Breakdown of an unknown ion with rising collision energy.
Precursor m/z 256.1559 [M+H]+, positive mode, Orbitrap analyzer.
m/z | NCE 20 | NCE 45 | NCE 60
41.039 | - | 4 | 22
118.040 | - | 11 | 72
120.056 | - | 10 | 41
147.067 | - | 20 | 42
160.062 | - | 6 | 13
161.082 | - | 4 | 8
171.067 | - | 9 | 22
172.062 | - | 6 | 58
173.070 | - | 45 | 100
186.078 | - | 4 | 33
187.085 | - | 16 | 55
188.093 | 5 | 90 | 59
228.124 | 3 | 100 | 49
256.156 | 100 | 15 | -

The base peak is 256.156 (C14H18N5+) when the collision energy is low and 173.070 (C8H7N5+) when it is high.
Major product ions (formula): 228.124 C12H14N5+, 188.093 C9H10N5+, 187.085 C9H9N5+, 186.078 C9H8N5+, 173.070 C8H7N5+, 172.062 C8H6N5+, 171.067 C9H7N4+, 41.039 C3H5+
Proposed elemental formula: C14H17N5
Best-matching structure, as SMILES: Cc1nn(C)c2nc(NCC3CCC3)c(C#N)cc12
